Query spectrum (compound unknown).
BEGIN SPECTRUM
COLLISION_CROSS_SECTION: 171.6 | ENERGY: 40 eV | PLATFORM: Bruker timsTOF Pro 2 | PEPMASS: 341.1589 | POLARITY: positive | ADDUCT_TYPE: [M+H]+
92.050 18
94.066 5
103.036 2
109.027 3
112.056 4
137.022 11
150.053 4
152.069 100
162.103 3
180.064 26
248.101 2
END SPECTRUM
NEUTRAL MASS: 340.1511
PRECURSOR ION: C16H20F3N4O+
FRAGMENTS: 180.064 C7H9F3NO+; 152.069 C6H9F3N+; 150.053 C6H7F3N+; 137.022 C5H4F3O+
FORMULA: C16H19F3N4O
RDBE: 8
GROUPS: amide, tertiary amine, nitrile, pyridine, pyrrolidine, trifluoromethyl
NAME: (3S,4S)-N-(2-cyanoethyl)-1-methyl-N-[(pyridin-3-yl)methyl]-4-(trifluoromethyl)pyrrolidine-3-carboxamide
SMILES: CN1CC(C(=O)N(CCC#N)Cc2cccnc2)C(C(F)(F)F)C1
